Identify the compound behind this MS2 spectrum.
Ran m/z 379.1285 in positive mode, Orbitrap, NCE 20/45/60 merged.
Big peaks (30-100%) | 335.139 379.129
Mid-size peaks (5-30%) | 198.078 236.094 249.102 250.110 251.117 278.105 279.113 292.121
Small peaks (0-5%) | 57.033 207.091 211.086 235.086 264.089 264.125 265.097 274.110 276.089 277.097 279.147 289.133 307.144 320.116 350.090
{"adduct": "[M+H]+", "precursor_ion": "C21H19N2O5+", "formula": "C21H18N2O5", "class": "Camptothecins", "np_class": "Alkaloids / Tryptophan alkaloids / Pyrroloquinoline alkaloids", "groups": "lactone; alcohol; methoxy; benzene ring; pyridine", "name": "10-Methoxycamptothecin", "smiles": "O(C)c1ccc2nc3c(cc2c1)Cn1c-3cc2c(c1=O)COC(=O)C2(O)CC"}
